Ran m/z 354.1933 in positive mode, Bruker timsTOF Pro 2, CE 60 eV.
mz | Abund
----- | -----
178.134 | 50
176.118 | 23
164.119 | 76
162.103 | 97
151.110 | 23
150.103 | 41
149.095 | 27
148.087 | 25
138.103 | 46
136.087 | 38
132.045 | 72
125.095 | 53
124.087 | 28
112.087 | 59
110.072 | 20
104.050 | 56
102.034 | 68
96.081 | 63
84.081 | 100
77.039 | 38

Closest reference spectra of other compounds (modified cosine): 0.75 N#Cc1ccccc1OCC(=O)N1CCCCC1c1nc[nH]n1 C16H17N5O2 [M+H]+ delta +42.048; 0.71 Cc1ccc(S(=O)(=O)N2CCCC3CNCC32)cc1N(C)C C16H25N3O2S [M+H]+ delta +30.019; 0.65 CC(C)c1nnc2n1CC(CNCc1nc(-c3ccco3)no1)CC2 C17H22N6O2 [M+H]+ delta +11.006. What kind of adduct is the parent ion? [M+H]+. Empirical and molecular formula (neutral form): C19H23N5O2. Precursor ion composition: C19H24N5O2+. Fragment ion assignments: 164.119 C9H14N3+; 162.103 C9H12N3+; 84.081 C5H10N+. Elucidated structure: c1ccc(OCC(=O)N2CCCCC2c2n[nH]c(C(C)C)n2)c(C#N)c1.
